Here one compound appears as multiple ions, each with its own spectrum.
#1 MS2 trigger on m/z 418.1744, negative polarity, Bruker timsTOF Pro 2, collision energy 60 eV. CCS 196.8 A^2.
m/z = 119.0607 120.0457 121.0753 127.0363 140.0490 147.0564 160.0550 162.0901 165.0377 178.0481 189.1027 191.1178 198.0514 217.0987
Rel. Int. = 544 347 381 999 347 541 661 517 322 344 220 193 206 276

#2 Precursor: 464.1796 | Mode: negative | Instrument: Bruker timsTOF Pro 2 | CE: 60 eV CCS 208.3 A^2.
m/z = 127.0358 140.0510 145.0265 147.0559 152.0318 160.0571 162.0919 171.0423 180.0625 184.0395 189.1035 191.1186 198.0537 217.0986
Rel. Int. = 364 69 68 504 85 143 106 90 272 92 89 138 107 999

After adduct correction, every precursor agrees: 419.1817 from 418.1744 as [M-H]-, 419.1814 from 464.1796 as [M+HCOO]-.
Anyone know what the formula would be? C22H24F3N3O2
Can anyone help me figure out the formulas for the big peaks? from the [M+HCOO]- precursor, 217.0986 C12H13N2O2-; 180.0625 C10H8F2N-; 160.0571 C10H7FN-; 147.0559 C8H7N2O-; 127.0358 C7H5F2-
Structure, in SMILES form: CC(C)C(=O)Nc1cccc(CNC(=O)N2CCc3cccc(C(F)(F)F)c3C2)c1
What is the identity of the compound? N-{[3-(2-methylpropanamido)phenyl]methyl}-8-(trifluoromethyl)-1,2,3,4-tetrahydroisoquinoline-2-carboxamide
